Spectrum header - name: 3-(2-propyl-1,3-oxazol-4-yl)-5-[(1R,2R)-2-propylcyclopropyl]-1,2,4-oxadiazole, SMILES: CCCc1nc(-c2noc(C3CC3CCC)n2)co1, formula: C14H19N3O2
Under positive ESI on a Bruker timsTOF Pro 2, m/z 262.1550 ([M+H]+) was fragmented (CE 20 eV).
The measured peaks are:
strong (>30%): 111.0810 262.1557
medium (5-30%): 83.0863 152.0822
weak (<5%): 193.0981 206.0929
